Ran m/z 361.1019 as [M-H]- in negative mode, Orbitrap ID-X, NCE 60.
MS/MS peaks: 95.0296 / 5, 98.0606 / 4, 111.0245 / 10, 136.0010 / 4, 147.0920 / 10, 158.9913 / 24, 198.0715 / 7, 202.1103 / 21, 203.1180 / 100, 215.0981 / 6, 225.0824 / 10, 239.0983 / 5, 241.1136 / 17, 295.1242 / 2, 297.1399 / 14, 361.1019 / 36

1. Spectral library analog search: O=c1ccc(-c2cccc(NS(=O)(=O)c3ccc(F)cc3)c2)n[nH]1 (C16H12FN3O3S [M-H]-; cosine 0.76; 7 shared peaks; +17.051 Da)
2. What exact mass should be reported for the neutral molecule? 362.1100
3. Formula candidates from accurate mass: C13H14N8O5 (+1.3 ppm), C18H19FN2O3S (-2.4 ppm), C18H22ClF3S (+2.5 ppm); 60 CHNOPSFCl formulas within 5 ppm
4. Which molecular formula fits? C18H19FN2O3S
5. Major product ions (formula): 203.1180 C12H15N2O-; 202.1103 C12H14N2O-; 147.0920 C9H11N2-; 98.0606 C5H8NO-; 95.0296 C6H4F-
6. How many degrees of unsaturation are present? 10
7. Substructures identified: lactam; aniline nitrogen; sulfonamide; benzene ring; aryl fluoride
8. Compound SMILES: Cc1ccc(NS(=O)(=O)c2ccc(F)cc2)cc1N1CCCCC1=O
